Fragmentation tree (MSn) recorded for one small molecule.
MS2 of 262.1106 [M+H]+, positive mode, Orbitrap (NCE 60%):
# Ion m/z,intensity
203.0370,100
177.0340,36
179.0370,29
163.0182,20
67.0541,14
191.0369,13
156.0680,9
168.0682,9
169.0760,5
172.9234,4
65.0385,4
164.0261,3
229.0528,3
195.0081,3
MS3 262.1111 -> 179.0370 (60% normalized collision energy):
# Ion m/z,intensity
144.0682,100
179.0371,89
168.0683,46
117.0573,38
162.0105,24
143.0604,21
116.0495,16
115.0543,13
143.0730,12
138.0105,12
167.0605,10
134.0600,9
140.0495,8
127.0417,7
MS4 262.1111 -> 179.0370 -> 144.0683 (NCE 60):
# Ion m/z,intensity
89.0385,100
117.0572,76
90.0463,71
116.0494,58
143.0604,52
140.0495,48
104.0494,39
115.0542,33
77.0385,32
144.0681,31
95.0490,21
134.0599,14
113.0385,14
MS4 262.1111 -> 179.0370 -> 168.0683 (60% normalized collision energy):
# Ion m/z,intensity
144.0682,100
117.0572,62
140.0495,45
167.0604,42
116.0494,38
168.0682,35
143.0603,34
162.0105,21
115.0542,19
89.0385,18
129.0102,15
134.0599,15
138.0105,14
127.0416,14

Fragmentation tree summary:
C14H17ClN3+ -(C5H9N)-> C9H8ClN2+ -(Cl)-> C9H8N2+
Elemental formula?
C14H16ClN3
Candidate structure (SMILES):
NC(CNc1ccnc2cc(Cl)ccc12)C1CC1
